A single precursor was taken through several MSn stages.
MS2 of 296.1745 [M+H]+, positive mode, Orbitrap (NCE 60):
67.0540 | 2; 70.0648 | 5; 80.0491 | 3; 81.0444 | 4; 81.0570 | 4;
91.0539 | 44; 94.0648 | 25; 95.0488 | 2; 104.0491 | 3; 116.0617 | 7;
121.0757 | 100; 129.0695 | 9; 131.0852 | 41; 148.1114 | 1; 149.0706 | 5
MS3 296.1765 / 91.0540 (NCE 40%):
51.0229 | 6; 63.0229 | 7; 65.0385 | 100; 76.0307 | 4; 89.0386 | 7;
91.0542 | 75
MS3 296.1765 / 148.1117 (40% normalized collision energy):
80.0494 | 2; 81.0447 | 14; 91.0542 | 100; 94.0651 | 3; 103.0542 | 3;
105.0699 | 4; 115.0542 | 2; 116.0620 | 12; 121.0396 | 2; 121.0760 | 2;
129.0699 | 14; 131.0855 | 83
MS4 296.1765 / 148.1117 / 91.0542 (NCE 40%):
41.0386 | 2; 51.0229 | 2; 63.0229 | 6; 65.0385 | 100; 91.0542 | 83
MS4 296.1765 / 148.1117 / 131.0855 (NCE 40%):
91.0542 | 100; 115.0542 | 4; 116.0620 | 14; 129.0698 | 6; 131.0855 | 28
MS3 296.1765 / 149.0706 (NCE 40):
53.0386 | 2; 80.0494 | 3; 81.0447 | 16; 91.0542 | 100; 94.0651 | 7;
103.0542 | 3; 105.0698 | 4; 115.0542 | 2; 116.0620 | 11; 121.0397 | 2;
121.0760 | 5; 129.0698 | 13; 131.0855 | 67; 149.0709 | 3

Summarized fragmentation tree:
C18H22N3O+, minus C11H15N3O gives C7H7+
C18H22N3O+, minus C8H8N2O gives C10H14N+, minus C3H7N gives C7H7+
C18H22N3O+, minus C8H8N2O gives C10H14N+, minus H3N gives C10H11+
C18H22N3O+, minus C10H13N gives C8H9N2O+
formula: C18H21N3O
smiles: C1Cc2[nH]ncc2CC1C(=O)N1CCCC1c1ccccc1
